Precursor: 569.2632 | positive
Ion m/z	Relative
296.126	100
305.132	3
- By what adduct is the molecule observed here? [2M+Na]+
- Write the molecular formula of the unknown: C16H19NO3
- MS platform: Bruker timsTOF Pro 2
- Collision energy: 20/40/60 eV combined
- Collision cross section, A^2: 236.5
